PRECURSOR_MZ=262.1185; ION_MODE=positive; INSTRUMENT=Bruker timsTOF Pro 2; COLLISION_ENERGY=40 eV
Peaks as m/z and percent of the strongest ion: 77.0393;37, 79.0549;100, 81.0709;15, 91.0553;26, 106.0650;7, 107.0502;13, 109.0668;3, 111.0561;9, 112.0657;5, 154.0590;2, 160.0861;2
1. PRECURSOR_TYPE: [M+H]+
2. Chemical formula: C13H15N3O3
3. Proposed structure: CCc1nc(CN2C(=O)C3CC=CCC3C2=O)no1
4. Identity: 2-[(5-ethyl-1,2,4-oxadiazol-3-yl)methyl]-2,3,3a,4,7,7a-hexahydro-1H-isoindole-1,3-dione
